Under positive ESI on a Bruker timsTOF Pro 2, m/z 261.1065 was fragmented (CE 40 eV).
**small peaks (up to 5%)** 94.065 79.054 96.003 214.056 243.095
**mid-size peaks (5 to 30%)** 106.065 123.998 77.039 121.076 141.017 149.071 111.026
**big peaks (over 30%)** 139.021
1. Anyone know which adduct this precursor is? [M+H]+
2. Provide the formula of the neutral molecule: C14H16N2OS
3. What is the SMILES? CCc1ccc(C(=O)NCc2ccc(C)nc2)s1
